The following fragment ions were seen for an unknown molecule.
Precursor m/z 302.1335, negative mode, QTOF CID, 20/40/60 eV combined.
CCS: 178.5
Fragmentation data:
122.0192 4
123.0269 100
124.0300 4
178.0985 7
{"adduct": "[M-H]-", "neutral_mass": "303.1405", "precursor_ion": "C16H20N3OS-", "fragments": "178.0985 C9H12N3O-, 123.0269 C7H7S-, 122.0192 C7H6S-", "formula": "C16H21N3OS", "rdbe": "8", "groups": "amide, thioether, benzene ring, pyrazole", "smiles": "CCCc1cc(C(=O)NCCSc2ccc(C)cc2)[nH]n1", "name": "N-{2-[(4-methylphenyl)sulfanyl]ethyl}-3-propyl-1H-pyrazole-5-carboxamide"}
